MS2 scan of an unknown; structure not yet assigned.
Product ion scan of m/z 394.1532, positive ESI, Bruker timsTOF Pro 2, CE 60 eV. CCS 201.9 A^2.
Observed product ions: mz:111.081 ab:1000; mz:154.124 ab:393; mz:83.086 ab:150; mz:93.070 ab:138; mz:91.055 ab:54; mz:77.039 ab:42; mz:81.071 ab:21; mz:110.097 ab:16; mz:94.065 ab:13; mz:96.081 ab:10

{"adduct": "[M+H]+", "precursor_ion": "C19H25ClN3O4+", "formula": "C19H24ClN3O4", "smiles": "COc1cc(-c2noc(CN3CCC4(CCCOC4)C3)n2)cc(Cl)c1OC", "name": "2-{[3-(3-chloro-4,5-dimethoxyphenyl)-1,2,4-oxadiazol-5-yl]methyl}-7-oxa-2-azaspiro[4.5]decane"}
